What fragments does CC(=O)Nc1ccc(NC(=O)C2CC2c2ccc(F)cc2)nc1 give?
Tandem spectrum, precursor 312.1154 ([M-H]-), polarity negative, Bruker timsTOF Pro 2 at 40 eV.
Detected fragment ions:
106.041 4 C5H4N3-
107.049 5
108.057 74 C5H6N3-
109.046 3 C7H6F-
133.046 52 C9H6F-
134.036 47 C6H4N3O-
135.061 95 C9H8F-
150.067 30 C7H8N3O-
160.052 2 C8H6N3O-
161.041 100 C10H6FO-
174.066 2 C9H8N3O-
176.046 2 C8H6N3O2-
270.106 64 C15H13FN3O-
